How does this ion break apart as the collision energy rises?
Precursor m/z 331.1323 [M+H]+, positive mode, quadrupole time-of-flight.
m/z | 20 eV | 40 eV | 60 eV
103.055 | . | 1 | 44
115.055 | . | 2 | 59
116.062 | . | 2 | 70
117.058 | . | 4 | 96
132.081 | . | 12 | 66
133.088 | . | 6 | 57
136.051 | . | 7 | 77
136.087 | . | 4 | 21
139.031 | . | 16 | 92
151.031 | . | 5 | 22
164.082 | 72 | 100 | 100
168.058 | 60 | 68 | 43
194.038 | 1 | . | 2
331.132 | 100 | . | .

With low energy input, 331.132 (C17H20ClN4O+) is the prominent product ion; with high energy input, 164.082 (C8H10N3O+) is.
- Major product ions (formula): 168.058 C9H11ClN+, 164.082 C8H10N3O+, 151.031 C9H8Cl+, 139.031 C8H8Cl+, 136.087 C7H10N3+, 136.051 C6H6N3O+, 133.088 C9H11N+, 132.081 C9H10N+
- Identify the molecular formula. C17H19ClN4O
- Structure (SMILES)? N(C(=O)N1CCc2c(Cl)cccc2C1)c1cc(C2CC2)n(C)n1
